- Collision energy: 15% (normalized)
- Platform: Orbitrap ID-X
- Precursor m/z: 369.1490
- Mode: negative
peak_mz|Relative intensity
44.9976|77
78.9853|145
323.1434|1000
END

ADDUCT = [M+HCOO]-
CANDIDATE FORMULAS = C16H24N2O3S (+0.1 ppm), C11H25ClN6OS (+2.7 ppm), C9H18F6N6 (+3.3 ppm), C13H25FN2O4S (-3.4 ppm), C9H21FN8O2S (+4.9 ppm); 21 CHNOPSFCl formulas within 5 ppm
FORMULA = C16H24N2O3S
PRECURSOR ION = C17H25N2O5S-
FRAGMENTS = 323.1434 C16H23N2O3S-, 78.9853 CH3O2S-
SMILES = CC(C)(C)c1ccc(NC(=O)N2CCC(S(C)(=O)=O)C2)cc1
